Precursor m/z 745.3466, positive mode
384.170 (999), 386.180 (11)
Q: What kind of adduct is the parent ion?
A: [2M+Na]+
Q: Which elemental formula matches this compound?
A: C22H23N3O2
Q: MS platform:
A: Bruker timsTOF Pro 2
Q: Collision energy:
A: 20/40/60 eV combined
Q: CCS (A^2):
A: 274.1
